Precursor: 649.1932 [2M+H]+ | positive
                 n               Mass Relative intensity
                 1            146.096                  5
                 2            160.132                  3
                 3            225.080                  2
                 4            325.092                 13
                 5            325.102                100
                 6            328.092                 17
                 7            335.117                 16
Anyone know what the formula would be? C18H16N2O2S
Can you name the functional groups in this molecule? amide, benzene ring, furan, thiazole
Top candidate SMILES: CC1Cc2ccccc2CN1C(=O)c1csc(-c2ccoc2)n1
Can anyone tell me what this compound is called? 2-[2-(furan-3-yl)-1,3-thiazole-4-carbonyl]-3-methyl-1,2,3,4-tetrahydroisoquinoline
Which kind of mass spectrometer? Bruker timsTOF Pro 2
Collision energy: 20/40/60 eV combined
Collision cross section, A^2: 235.6
